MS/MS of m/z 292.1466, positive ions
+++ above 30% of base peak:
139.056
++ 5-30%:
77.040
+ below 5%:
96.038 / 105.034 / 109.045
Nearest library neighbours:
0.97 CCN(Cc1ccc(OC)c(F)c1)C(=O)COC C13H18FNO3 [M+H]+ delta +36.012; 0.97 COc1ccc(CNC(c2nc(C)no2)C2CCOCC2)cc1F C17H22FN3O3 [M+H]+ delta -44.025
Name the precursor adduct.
[M+H]+
Determine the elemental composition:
C15H18FN3O2
Peak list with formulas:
139.056 C8H8FO+; 105.034 C7H5O+; 96.038 C6H5F+
Mass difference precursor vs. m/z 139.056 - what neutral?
C7H11N3O
Which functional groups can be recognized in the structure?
methoxy; tertiary amine; benzene ring; pyrrolidine; aryl fluoride
Deduced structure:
COc1ccc(CN2CCC(c3nc(C)no3)C2)cc1F
Instrument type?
Bruker timsTOF Pro 2
CE:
20/40/60 eV combined
CCS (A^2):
168.5
